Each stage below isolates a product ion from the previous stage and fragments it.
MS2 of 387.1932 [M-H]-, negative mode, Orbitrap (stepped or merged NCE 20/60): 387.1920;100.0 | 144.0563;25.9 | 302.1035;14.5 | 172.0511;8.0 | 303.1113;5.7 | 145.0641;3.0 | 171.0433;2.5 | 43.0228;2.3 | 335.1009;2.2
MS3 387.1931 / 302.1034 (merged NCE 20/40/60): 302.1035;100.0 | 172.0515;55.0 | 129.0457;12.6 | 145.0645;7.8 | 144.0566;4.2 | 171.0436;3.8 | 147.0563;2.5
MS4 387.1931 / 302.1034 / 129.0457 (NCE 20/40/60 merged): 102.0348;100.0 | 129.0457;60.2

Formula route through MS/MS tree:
C22H23N6O-, minus C5H11N gives C17H12N5O-, minus C9H7N3O gives C8H5N2-
formula: C22H24N6O
class: Benzimidazoles
smiles: CC1CCCN1Cc1nc2ccc(NC(=O)c3ccc4c(cnn4C)c3)cc2[nH]1
